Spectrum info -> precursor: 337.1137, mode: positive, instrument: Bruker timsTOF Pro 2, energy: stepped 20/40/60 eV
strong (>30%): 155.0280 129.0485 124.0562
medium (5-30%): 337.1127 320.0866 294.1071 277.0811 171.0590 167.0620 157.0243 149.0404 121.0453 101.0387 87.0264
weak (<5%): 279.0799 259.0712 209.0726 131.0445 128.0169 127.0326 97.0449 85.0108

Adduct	[M+H]+
Neutral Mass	336.1056
Precursor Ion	C15H18FN4O2S+
Fragments	320.0866 C15H15FN3O2S+; 294.1071 C14H17FN3OS+; 277.0811 C14H14FN2OS+; 171.0590 C7H11N2OS+; 167.0620 C8H8FN2O+; 149.0404 C9H6FO+; 129.0485 C5H9N2S+; 124.0562 C7H7FN+
Neutral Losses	H3N (ammonia) to 320.0866, CHNO (isocyanic acid) to 294.1071
Formula	C15H17FN4O2S
Rdbe	9
Groups	amide; urea; benzene ring; thiazole; aryl fluoride
Smiles	Cc1nc(NC(=O)CC(NC(N)=O)c2ccccc2F)sc1C
